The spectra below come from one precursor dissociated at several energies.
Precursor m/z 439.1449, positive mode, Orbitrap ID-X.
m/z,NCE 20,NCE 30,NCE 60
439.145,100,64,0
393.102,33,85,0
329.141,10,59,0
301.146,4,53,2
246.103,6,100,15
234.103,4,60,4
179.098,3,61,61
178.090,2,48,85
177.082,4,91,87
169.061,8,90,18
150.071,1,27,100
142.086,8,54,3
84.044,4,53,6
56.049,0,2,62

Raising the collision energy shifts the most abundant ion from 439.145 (C19H24FN4O5S+) to 150.071 (C9H9FN+).
Q: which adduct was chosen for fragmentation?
[M+H]+
List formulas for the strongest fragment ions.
393.102 C17H18FN4O4S+, 329.141 C17H18FN4O2+, 301.146 C16H18FN4O+, 234.103 C12H13FN3O+, 179.098 C10H12FN2+, 177.082 C10H10FN2+, 169.061 C7H9N2O3+, 150.071 C9H9FN+
What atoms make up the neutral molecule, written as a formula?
C19H23FN4O5S
Annotation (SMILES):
CCOC(=O)C1=CN(CC(=O)N2CCN(c3ccc(F)cc3)CC2)S(=O)(=O)N=C1C
